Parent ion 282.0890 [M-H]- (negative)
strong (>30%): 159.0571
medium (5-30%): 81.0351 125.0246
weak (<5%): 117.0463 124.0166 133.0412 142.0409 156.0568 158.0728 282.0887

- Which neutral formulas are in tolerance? C10H16F3N3OS (-1.2 ppm), C15H13N3O3 (+2.1 ppm), C7H14F5N3O3 (+2.6 ppm), C11H17F3NO2P (+4.9 ppm), C12H17N3O3S (-9.8 ppm); 30 CHNOPSFCl formulas within 10 ppm
- What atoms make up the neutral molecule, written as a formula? C15H13N3O3
- What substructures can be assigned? amide, benzene ring, furan
- SMILES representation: CC(=O)Nc1ccccc1-c1noc(-c2ccoc2C)n1
- Instrument: Bruker timsTOF Pro 2
- Energy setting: stepped 20/40/60 eV
- Collision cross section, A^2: 165.2
